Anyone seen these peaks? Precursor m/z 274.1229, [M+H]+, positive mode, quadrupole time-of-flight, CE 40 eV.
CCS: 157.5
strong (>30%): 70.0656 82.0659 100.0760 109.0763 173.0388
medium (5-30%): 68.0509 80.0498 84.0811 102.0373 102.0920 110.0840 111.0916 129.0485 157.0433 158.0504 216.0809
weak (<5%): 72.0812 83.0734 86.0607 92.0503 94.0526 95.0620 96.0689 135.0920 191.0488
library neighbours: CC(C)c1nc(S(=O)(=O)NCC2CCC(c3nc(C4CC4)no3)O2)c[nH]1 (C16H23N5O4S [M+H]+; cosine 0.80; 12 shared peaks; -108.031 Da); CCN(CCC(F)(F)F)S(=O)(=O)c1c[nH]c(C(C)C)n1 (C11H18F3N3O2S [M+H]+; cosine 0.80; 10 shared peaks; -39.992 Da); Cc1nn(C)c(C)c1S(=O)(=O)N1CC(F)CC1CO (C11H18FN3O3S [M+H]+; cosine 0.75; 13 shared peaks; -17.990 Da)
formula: C11H19N3O3S
precursor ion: C11H20N3O3S+
fragments: 173.0388 C6H9N2O2S+, 109.0763 C6H9N2+, 100.0760 C5H10NO+, 82.0659 C5H8N+, 70.0656 C4H8N+
smiles: CC(C)c1nc(S(=O)(=O)N(CCO)C2CC2)c[nH]1
